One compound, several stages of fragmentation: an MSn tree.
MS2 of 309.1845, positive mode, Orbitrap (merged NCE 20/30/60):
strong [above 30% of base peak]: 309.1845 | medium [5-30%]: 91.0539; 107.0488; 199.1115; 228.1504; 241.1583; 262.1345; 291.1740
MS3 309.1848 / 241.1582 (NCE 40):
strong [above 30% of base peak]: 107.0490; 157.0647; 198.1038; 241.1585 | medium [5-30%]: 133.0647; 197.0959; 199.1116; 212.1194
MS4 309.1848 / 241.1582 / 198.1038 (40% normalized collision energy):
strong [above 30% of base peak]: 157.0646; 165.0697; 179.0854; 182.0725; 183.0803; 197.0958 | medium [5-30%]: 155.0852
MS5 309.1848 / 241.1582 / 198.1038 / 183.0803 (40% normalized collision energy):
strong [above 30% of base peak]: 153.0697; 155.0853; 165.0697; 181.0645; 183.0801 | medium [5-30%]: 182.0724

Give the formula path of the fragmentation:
C21H25O2+, minus C4H4O gives C17H21O+, minus C3H7 gives C14H14O+, minus CH3 gives C13H11O+
Q: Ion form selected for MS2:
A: [M+H]+
Q: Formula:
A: C21H24O2
Q: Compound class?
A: Steroids and steroid derivatives / Estrane steroids
Q: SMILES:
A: C#CC1(O)CCC2C3CCC4=CC(=O)CCC4=C3C=CC21CC
Q: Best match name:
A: Gestrinone
